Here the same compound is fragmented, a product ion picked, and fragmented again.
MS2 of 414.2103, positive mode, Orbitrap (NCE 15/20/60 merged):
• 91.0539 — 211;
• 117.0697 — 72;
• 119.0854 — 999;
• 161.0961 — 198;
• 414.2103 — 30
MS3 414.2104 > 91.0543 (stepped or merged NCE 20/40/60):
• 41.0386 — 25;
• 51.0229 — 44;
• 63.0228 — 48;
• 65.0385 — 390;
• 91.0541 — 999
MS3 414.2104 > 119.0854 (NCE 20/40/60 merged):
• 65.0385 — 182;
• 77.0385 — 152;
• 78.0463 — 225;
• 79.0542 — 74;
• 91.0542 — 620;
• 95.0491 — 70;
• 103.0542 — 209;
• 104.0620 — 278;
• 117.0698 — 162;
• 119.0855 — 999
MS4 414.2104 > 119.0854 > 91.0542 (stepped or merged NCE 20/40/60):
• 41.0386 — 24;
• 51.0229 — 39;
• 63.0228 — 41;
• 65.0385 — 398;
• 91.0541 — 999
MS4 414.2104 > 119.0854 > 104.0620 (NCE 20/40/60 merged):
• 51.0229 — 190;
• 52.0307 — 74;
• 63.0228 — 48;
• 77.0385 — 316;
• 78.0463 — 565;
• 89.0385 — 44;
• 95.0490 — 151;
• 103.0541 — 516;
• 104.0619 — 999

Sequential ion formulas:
C24H32NO3S+ -(C17H25NO3S)-> C7H7+
C24H32NO3S+ -(C15H21NO3S)-> C9H11+ -(C2H4)-> C7H7+
C24H32NO3S+ -(C15H21NO3S)-> C9H11+ -(CH3)-> C8H8+
Name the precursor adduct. [M+H]+. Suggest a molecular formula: C24H31NO3S. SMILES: CCc1ccc(CN(C(=O)c2ccc(C(C)(C)C)cc2)C2CCS(=O)(=O)C2)cc1. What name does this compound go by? 4-tert-butyl-N-(1,1-dioxidotetrahydrothiophen-3-yl)-N-(4-ethylbenzyl)benzamide.
